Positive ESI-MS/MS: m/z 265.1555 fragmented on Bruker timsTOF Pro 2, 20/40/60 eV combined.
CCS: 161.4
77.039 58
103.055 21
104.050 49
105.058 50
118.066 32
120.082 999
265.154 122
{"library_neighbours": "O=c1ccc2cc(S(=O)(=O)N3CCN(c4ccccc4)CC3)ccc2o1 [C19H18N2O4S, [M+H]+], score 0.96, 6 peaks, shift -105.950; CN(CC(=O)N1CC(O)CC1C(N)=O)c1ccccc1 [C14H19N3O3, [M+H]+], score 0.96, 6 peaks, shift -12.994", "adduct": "[M+H]+", "neutral_mass": "264.1474", "formula": "C14H20N2O3", "precursor_ion": "C14H21N2O3+", "fragments": "120.082 C8H10N+; 105.058 C7H7N+; 77.039 C6H5+", "diagnostic_ions": "77.039 = phenyl", "smiles": "c1ccc(N(C)CC(=O)N2CC(O)CC2CO)cc1"}
